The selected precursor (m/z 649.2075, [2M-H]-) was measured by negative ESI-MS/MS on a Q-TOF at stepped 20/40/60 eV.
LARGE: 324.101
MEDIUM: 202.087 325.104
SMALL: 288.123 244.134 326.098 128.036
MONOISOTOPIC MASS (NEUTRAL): 325.1081
What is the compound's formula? C16H20ClNO4
Key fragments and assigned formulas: 324.101 C16H19ClNO4-, 202.087 C12H12NO2-
Connectivity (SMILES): CCC(NC(=O)C1(c2ccccc2Cl)CCOCC1)C(=O)O
